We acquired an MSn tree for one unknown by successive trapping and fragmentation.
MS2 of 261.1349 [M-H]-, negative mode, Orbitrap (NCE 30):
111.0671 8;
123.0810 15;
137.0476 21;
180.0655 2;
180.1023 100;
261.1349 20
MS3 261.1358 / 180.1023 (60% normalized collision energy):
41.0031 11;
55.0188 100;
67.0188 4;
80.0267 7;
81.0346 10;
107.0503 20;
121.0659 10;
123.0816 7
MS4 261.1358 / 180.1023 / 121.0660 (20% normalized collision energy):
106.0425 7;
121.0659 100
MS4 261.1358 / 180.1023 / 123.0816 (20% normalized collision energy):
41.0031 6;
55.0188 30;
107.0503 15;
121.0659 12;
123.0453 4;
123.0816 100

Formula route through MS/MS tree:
C13H17N4O2-, minus C3H3N3 gives C10H14NO2-, minus C2H5NO gives C8H9O-
C13H17N4O2-, minus C3H3N3 gives C10H14NO2-, minus C2H3NO gives C8H11O-
Best-fit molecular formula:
C13H18N4O2
Report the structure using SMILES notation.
c1n[nH]c(CN(C)C(=O)c2cc(C(C)C)oc2C)n1
